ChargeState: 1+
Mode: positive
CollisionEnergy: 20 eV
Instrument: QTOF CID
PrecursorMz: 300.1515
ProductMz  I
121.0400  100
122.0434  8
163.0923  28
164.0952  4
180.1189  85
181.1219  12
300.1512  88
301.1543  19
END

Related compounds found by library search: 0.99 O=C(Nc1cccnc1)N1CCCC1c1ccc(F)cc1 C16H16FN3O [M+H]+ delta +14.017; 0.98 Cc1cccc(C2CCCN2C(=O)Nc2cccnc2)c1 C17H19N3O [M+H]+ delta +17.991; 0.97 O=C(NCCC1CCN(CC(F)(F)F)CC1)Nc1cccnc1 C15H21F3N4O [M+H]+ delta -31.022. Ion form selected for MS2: [M+H]+. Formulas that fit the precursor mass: C17H18FN3O (+2.8 ppm), C9H17N9O3 (-4.1 ppm), C12H18F5N3 (+7.1 ppm), C12H21N5O2S (+8.8 ppm); 24 CHNOPSFCl formulas within 10 ppm. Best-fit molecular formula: C17H18FN3O. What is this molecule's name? 2-(3-fluorophenyl)-4-methyl-N-(pyridin-3-yl)pyrrolidine-1-carboxamide. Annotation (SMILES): CC1CC(c2cccc(F)c2)N(C(=O)Nc2cccnc2)C1.
